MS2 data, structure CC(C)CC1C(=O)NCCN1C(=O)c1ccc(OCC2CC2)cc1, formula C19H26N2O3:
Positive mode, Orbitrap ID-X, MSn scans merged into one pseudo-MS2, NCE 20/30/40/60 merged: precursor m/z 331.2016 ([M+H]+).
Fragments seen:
m (5-30%):
175.0754 [C11H11O2+]	111.0440	121.0394 [C6H5N2O+]
s (>30%):
164.0705 [C9H10NO2+]	121.0283 [C7H5O2+]	218.1176 [C13H16NO2+]	65.0385 [C5H5+]	303.2068 [C18H27N2O2+]
